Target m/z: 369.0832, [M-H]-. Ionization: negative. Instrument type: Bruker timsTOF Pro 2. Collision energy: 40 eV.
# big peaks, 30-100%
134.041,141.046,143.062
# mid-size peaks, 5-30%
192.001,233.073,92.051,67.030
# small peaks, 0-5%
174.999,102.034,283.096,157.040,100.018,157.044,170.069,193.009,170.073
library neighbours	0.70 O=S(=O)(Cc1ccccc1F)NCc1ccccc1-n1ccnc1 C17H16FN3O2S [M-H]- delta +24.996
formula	C18H15FN4O2S
fragments	143.062 C9H7N2-; 141.046 C9H5N2-; 134.041 C8H5FN-
groups	nitrile; sulfonamide; benzene ring; imidazole; aryl fluoride
smiles	N#Cc1ccc(CS(=O)(=O)NCc2ccccc2-n2ccnc2)c(F)c1
